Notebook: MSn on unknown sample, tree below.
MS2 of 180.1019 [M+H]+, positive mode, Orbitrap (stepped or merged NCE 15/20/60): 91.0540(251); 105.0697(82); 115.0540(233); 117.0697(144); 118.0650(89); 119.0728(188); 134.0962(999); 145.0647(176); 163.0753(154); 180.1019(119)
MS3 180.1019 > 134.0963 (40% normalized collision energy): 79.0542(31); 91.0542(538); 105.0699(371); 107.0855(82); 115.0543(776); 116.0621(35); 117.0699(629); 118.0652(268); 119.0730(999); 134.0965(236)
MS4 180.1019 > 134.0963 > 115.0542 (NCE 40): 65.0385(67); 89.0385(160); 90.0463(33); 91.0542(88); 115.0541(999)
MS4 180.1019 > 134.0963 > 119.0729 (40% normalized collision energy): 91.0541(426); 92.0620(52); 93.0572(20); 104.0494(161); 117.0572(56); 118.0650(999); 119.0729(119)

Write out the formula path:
C10H14NO2+ -(CH2O2)-> C9H12N+ -(H5N)-> C9H7+
C10H14NO2+ -(CH2O2)-> C9H12N+ -(CH3)-> C8H9N+
Q: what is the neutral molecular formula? C10H13NO2
Q: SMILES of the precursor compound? Cc1ccc(CC(N)C(=O)O)cc1
